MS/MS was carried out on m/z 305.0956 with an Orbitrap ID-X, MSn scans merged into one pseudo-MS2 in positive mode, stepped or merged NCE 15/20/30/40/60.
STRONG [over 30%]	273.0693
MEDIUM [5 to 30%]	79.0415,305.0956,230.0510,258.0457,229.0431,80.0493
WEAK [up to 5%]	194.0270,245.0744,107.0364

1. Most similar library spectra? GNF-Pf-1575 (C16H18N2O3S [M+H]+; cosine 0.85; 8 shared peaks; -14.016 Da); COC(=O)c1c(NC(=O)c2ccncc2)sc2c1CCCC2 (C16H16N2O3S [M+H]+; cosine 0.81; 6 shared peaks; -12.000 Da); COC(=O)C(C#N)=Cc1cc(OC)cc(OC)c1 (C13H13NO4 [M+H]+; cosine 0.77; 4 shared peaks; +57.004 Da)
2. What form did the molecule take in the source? [M+H]+
3. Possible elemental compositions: C15H16N2O3S (+0.5 ppm), C9H17N6O2PS (+3.9 ppm), C10H16F4N2O2S (+4.8 ppm); 31 CHNOPSFCl formulas within 5 ppm
4. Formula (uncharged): C15H16N2O3S
5. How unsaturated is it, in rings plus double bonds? 9
6. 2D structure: CCc1c(C)sc(NC(=O)c2ccncc2)c1C(=O)OC
7. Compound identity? methyl 4-ethyl-2-(isonicotinoylamino)-5-methyl-3-thiophenecarboxylate
